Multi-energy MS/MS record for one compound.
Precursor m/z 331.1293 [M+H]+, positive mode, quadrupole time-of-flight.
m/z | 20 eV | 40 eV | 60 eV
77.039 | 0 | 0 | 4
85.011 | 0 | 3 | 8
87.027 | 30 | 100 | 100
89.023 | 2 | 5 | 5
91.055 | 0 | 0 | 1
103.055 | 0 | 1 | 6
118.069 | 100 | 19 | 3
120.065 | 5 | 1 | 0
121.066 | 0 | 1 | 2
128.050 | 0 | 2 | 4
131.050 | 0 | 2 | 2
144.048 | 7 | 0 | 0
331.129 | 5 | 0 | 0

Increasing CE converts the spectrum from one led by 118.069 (C5H12NS+) to one led by 87.027 (C4H7S+).
fragments	118.069 C5H12NS+; 87.027 C4H7S+
formula	C15H20F2N2O2S
smiles	CN(C(=O)NCCc1ccccc1OC(F)F)C1CCSC1
